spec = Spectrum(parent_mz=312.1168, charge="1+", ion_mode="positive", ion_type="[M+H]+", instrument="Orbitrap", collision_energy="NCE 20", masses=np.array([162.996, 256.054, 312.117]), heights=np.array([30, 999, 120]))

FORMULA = C17H17N3OS
GROUPS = amide, benzene ring
SMILES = CCC(C)c1ccccc1NC(=O)c1ccc2nsnc2c1
